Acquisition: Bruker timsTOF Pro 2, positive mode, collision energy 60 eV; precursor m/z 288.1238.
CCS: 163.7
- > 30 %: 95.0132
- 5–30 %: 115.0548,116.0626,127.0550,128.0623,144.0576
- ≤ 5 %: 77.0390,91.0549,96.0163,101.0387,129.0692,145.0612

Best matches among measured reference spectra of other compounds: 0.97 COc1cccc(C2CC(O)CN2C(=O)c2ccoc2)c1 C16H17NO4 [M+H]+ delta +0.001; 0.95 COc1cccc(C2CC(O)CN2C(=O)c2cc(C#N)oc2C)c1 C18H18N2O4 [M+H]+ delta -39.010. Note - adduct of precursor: [M+H]+. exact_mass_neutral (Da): 287.1158. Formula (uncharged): C16H17NO4. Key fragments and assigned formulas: 144.0576 C10H8O+, 127.0550 C10H7+, 116.0626 C9H8+, 115.0548 C9H7+, 95.0132 C5H3O2+. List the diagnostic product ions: 91.0549 = benzyl/tropylium, 77.0390 = phenyl. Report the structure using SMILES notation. COc1cccc(C2CC(O)CN2C(=O)c2ccco2)c1.
